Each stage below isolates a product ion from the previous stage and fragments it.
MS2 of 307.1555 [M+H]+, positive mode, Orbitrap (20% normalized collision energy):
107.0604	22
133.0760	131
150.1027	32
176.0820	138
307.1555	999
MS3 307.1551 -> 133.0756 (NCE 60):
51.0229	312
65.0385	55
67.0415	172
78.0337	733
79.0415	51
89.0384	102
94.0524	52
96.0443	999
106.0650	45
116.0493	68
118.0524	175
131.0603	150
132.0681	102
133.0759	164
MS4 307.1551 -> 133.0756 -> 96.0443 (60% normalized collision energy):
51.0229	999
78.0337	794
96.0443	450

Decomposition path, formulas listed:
C18H19N4O+ -(C10H10N2O)-> C8H9N2+
1. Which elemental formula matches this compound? C18H18N4O
2. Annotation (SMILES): O=C(Cc1c[nH]c2ccccc12)NC1CN(c2ccccn2)C1
